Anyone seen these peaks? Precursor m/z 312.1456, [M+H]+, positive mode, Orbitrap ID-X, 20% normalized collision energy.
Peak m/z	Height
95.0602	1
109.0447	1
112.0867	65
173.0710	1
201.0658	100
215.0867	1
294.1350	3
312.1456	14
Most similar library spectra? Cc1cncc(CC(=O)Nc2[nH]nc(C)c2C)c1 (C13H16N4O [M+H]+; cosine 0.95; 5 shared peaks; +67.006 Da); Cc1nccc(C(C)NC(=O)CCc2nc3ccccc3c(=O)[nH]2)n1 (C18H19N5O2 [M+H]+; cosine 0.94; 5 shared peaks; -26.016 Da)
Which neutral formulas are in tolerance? C16H17N5O2 (+0.3 ppm), C8H19ClFN9O (-0.6 ppm), C8H18F5N5O2 (+0.8 ppm), C12H22FNO7 (+0.9 ppm), C13H21ClF3N3 (+2.3 ppm); 14 CHNOPSFCl formulas within 5 ppm
Deduce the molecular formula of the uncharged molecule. C16H17N5O2
PRECURSOR_FORMULA: C16H18N5O2+
Which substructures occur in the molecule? amide; benzene ring; pyrazole; pyrimidine
Assigned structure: Cc1n[nH]c(C)c1NC(=O)CCc1nc(=O)c2ccccc2[nH]1
